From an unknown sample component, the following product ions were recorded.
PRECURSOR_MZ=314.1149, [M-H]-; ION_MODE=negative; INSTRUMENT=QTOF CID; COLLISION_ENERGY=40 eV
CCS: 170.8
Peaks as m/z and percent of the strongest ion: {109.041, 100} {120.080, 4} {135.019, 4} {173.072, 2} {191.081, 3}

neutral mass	315.1219
precursor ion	C16H16N3O4-
fragments	135.019 C6H3N2O2-, 109.041 C5H5N2O-
formula	C16H17N3O4
rdbe	10
groups	amide; pyridine; piperidine; furan
smiles	O=C(Nc1ncccc1O)C1CCCN(C(=O)c2ccco2)C1
